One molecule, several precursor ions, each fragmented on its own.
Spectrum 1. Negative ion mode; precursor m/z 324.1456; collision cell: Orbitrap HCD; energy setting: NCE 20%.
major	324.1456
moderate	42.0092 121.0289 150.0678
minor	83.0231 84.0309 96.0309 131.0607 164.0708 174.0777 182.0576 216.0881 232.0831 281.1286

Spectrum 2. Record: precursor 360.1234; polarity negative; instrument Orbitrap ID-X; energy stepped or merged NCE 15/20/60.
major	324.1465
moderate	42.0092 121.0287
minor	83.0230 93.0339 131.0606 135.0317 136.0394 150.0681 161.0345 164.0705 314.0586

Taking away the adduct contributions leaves 325.1529 from 324.1456 as [M-H]-; 325.1540 from 360.1234 as [M+Cl]-.
Question: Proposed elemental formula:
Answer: C17H19N5O2
Question: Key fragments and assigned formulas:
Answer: from the [M-H]- precursor, 216.0881 C10H10N5O-; 96.0309 C2H2N5-; 84.0309 CH2N5-
Question: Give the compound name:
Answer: N-[2-(benzyloxy)-3-ethoxybenzyl]-1H-tetrazol-5-amine
Question: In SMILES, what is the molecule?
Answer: CCOc1cccc(CNc2nn[nH]n2)c1OCc1ccccc1
